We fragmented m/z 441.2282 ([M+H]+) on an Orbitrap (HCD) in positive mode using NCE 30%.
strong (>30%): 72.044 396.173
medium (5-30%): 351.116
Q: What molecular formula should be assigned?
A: C27H28N4O2
Q: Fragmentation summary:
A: 72.044 C3H6NO+
Q: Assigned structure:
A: CN(C)Cc1cccc(N=C(c2ccccc2)c2c(O)[nH]c3cc(C(=O)N(C)C)ccc23)c1
